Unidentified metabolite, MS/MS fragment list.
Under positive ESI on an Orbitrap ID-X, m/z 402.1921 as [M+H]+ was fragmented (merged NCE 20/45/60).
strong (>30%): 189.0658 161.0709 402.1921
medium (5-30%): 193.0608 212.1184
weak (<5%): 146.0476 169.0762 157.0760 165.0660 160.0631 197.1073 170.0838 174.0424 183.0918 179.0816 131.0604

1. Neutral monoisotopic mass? 401.1852
2. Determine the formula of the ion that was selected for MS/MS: C23H24N5O2+
3. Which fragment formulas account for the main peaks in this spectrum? 212.1184 C13H14N3+, 189.0658 C10H9N2O2+, 161.0709 C9H9N2O+
4. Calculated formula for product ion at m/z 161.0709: C9H9N2O+
5. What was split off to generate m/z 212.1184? C10H10N2O2
6. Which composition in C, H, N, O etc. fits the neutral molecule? C23H23N5O2
7. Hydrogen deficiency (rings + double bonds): 15
8. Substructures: amide; benzene ring; pyridine; piperidine; pyrazole
9. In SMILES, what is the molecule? Cn1c(=O)c2ccc(C(=O)N3CCC(c4ccc5cccnc5n4)CC3)cc2n1C
